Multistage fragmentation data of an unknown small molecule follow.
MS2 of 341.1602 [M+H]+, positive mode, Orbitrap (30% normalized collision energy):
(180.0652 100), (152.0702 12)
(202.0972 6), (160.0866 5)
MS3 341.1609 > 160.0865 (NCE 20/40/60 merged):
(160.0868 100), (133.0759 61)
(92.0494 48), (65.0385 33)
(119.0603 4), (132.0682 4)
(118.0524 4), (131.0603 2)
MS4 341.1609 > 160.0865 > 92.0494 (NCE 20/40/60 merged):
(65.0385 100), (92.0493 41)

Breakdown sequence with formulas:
C18H21N4O3+ -(C9H11NO3)-> C9H10N3+ -(C3H4N2)-> C6H6N+
- Assigned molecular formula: C18H20N4O3
- 2D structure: COc1cn(CC(=O)NCc2nc3ccccc3n2C)c(C)cc1=O
